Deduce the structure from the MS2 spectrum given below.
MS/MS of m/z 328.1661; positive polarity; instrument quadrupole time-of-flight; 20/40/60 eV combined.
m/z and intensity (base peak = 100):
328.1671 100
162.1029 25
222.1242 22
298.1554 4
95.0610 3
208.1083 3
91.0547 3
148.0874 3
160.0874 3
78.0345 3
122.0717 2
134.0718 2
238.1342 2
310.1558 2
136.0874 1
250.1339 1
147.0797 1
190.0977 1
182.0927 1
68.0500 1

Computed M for [M+H]+: 328.1661 - 1.0073 = 327.1588
Formula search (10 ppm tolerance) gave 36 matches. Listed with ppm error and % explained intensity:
C11H21N9OS -0.5 ppm, 100%
C18H21N3O3 +1.6 ppm, 100%
C16H26NO4P -3.4 ppm, 100%
C12H22N7O2P +4.8 ppm, 100%
Fragment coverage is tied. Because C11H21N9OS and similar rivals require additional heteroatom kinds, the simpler C18H21N3O3 is chosen (+1.6 ppm; RDBE 10).
Subformula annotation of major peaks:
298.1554 C17H20N3O2+, loss of formaldehyde (CH2O)
222.1242 C11H16N3O2+, loss of C7H6O
208.1083 C10H14N3O2+, loss of C8H8O
162.1029 C9H12N3+, loss of C9H10O3
Annotated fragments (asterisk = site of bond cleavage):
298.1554 *C(=O)C1CCn2c(nnc2C2CCOC2c2ccccc2)C1
222.1242 *CCC(*)c1nnc2n1CCC(C(=O)OC)C2
208.1083 *CC(*)c1nnc2n1CCC(C(=O)OC)C2
Output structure COC(=O)C1CCn2c(nnc2C2CCOC2c2ccccc2)C1, formula C18H21N3O3.
